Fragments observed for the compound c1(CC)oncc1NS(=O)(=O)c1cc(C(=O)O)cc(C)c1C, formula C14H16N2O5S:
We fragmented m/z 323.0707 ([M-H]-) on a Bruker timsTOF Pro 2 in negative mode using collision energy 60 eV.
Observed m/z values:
63.9620, 0.04 | 103.0557, 0.05 | 121.0638, 0.05 | 149.0606, 1.00
Collision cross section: 170.6
